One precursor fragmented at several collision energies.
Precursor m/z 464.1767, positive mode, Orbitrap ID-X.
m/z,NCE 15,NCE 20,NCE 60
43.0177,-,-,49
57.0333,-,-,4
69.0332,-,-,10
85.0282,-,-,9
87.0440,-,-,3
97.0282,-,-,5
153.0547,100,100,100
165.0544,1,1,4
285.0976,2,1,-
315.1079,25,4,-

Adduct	[M+NH4]+
Formula	C19H26O12
Smiles	CC(=O)c1ccc(OC2OCC(O)C(O)C2OC2(CO)OC(CO)C(O)C2O)c(O)c1
